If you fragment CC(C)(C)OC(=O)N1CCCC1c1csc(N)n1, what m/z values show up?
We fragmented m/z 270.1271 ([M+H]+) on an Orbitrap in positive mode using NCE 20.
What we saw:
+++, 30-100%: 170.074 [C7H12N3S+]
++, 5-30%: 141.048 [C6H9N2S+] / 153.048 [C7H9N2S+] / 214.064 [C8H12N3O2S+]
